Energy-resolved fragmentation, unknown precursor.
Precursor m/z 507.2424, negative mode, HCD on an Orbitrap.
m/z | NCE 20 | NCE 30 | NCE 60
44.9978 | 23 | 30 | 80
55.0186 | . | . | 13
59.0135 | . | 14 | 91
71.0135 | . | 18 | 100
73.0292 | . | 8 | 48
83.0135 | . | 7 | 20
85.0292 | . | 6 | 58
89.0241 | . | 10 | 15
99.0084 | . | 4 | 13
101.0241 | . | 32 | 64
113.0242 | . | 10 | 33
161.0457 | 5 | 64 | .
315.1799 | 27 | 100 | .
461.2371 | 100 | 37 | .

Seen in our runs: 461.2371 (C22H37O10-) tops the low-energy scan, 71.0135 (C3H3O2-) tops the high-energy scan.
Which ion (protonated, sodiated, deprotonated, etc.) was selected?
[M+HCOO]-
Molecular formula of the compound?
C22H38O10
Q: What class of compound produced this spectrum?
Organooxygen compounds / Carbohydrates and carbohydrate conjugates
Give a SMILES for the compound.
C1(O)C(O)C(C)OC(OCC2OC(OC(C)(C)C3CC=C(C)CC3)C(O)C(O)C2O)C1O
